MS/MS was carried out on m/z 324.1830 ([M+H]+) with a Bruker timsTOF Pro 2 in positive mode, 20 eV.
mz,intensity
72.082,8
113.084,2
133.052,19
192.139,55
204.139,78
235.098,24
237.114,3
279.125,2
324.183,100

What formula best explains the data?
C18H21N5O
Connectivity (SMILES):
CCN1CCOC(CNc2nccnc2C#N)C1c1ccccc1
